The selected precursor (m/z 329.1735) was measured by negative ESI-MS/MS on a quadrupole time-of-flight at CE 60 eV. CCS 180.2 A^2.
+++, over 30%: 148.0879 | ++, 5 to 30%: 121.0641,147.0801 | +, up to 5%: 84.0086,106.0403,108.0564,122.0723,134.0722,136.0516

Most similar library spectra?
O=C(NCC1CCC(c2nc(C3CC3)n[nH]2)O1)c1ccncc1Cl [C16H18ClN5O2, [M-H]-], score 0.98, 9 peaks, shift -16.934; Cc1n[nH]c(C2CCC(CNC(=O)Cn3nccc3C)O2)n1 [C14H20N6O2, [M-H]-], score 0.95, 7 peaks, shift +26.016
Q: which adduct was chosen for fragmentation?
[M-H]-
Monoisotopic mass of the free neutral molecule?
330.1804
Possible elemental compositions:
C16H22N6O2 (+1.1 ppm), C14H27N4O3P (-3.9 ppm), C13H28F2N2O3S (+5.8 ppm), C11H20F2N10 (-9.9 ppm); 36 CHNOPSFCl formulas within 10 ppm
Formula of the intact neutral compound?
C16H22N6O2
What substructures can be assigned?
amide; pyrazole
Structure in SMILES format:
Cc1cnn(C)c1C(=O)NCC1CCC(c2nc(C3CC3)n[nH]2)O1
State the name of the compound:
N-{[(2R,5S)-5-(3-cyclopropyl-1H-1,2,4-triazol-5-yl)oxolan-2-yl]methyl}-1,4-dimethyl-1H-pyrazole-5-carboxamide
